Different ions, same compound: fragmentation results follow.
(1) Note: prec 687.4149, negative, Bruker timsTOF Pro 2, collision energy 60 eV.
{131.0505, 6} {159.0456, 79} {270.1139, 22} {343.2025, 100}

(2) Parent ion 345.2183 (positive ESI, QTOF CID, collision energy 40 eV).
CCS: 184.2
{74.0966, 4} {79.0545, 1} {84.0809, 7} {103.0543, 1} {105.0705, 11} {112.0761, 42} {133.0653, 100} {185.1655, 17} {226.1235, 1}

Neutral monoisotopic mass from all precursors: 344.2111 from 687.4149 as [2M-H]-; 344.2110 from 345.2183 as [M+H]+.
- Chemical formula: C20H28N2O3
- Label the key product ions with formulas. from the [2M-H]- precursor, 343.2025 C20H27N2O3-; 270.1139 C16H16NO3-; 159.0456 C10H7O2-; 131.0505 C9H7O-
- Any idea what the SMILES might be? CC(C)N(C)C(=O)C1CCN(C(=O)C2CCc3cccc(O)c32)CC1
